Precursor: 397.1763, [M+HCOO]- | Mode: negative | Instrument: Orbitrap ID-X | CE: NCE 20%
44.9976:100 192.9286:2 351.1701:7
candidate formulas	C11H22F2N8O3 (-0.6 ppm), C19H26F2N2S (-1.1 ppm), C21H24N2O3 (-1.7 ppm), C13H26ClFN6O2 (-2.5 ppm); 24 CHNOPSFCl formulas within 5 ppm
formula	C21H24N2O3
precursor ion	C22H25N2O5-
groups	amide, lactam, methoxy, benzene ring
smiles	COc1ccc(N2CC(CNC(=O)CCc3ccccc3)CC2=O)cc1
